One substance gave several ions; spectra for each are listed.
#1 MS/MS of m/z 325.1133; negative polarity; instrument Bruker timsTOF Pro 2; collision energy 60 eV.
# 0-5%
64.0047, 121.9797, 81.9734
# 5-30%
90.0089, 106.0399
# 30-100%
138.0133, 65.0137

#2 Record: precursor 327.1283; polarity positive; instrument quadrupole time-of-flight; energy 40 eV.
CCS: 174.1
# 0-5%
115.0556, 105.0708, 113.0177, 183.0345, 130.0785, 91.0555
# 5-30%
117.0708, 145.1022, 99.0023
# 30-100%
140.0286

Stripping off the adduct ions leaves 326.1206 from 325.1133 as [M-H]-, 326.1210 from 327.1283 as [M+H]+.
formula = C17H18N4OS
fragments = from the [M+H]+ precursor, 145.1022 C11H13+, 140.0286 C5H6N3S+, 117.0708 C9H9+, 115.0556 C9H7+
smiles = Cc1ccccc1C1(NC(=O)Nc2snc(C)c2C#N)CCC1
